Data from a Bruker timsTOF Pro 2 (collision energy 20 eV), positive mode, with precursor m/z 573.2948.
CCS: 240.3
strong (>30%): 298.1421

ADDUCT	[2M+Na]+
NEUTRAL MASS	275.1521
FORMULA	C16H21NO3
PRECURSOR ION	C32H42N2NaO6+
FRAGMENTS	298.1421 C16H21NNaO3+
